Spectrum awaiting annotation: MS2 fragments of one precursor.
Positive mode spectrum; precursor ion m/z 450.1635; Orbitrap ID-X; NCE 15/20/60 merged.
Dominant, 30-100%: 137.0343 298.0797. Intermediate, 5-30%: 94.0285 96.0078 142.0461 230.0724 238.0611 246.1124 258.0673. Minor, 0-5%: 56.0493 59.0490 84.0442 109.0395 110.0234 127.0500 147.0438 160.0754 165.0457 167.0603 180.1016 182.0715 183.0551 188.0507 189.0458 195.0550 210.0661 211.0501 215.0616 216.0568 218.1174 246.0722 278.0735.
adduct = [M+H]+
formula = C22H22F3N3O4
groups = amide, methoxy, urea, benzene ring, trifluoromethyl
smiles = COCCOc1ccc(C2NC(=O)NC(C)=C2C(=O)Nc2ccccc2C(F)(F)F)cc1
